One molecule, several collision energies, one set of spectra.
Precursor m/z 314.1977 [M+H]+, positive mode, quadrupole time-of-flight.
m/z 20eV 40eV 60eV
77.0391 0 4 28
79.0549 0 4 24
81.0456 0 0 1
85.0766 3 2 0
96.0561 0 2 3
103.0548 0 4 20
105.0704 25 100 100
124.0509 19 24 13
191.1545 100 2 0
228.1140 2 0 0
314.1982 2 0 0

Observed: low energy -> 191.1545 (C12H19N2+) base peak; high energy -> 105.0704 (C8H9+) base peak.
- Predicted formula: C17H23N5O
- What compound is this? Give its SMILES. Cc1ccccc1CN1CCN(C(=O)Nc2ccnn2C)CC1
